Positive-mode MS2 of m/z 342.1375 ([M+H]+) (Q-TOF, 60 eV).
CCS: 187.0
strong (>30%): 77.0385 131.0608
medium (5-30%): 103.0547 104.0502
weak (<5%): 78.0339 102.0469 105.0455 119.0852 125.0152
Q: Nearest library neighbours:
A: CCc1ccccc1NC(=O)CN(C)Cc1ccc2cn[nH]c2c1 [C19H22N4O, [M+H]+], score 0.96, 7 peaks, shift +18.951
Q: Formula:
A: C19H20ClN3O
Q: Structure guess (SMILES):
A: OCC1CN(Cc2ccc3cn[nH]c3c2)CC1c1ccc(Cl)cc1
